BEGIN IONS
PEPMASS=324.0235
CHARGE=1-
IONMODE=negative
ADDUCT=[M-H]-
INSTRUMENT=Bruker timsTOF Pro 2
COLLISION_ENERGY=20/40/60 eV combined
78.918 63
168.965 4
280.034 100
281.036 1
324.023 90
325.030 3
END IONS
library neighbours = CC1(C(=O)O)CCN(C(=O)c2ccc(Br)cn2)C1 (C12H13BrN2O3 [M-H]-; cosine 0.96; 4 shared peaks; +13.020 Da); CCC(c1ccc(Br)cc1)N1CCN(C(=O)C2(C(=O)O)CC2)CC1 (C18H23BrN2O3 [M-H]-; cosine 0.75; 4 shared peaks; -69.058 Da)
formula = C14H16BrNO3
smiles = Cc1ccc(Br)cc1C(=O)N1CCCC(C(=O)O)C1
